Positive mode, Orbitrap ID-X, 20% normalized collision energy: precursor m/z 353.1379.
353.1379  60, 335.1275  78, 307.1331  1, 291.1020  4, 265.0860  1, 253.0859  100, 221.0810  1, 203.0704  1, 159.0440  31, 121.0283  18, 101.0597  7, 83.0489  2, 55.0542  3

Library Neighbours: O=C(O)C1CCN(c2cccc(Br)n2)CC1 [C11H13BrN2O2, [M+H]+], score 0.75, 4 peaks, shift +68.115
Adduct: [M+H]+
Formula: C21H20O5
Fragments: 335.1275 C21H19O4+; 253.0859 C16H13O3+; 159.0440 C10H7O2+; 121.0283 C7H5O2+; 101.0597 C5H9O2+
Groups: carboxylic acid; ketone; benzene ring; alkyne
Smiles: C#CCOc1ccc(C(=O)c2ccc(OCCCCC(=O)O)cc2)cc1
